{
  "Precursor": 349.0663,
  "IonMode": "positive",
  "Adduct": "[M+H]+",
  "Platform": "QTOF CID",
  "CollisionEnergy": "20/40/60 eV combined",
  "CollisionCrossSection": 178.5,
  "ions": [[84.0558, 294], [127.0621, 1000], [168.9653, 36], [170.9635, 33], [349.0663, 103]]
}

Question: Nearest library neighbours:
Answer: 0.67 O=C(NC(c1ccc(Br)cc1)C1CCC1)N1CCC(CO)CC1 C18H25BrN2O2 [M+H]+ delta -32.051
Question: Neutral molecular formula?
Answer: C15H17BrN4O
Question: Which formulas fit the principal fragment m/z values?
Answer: 168.9653 C7H6Br+, 127.0621 C4H7N4O+, 84.0558 C3H6N3+
Question: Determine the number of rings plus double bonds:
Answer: 9
Question: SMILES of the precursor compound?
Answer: Cn1nncc1C(=O)NC1(c2ccc(Br)cc2)CCCC1
